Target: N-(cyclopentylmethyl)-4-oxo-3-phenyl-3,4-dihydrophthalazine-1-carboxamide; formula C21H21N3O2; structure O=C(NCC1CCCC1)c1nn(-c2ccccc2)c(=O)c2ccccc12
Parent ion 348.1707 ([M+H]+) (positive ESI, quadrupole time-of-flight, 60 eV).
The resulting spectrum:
130.029 / 100, 102.034 / 74, 129.045 / 18, 221.071 / 17, 192.068 / 15, 130.041 / 15, 77.039 / 14, 93.034 / 10, 205.077 / 8, 165.070 / 7, 223.088 / 6, 166.066 / 6
Ion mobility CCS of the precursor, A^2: 188.1
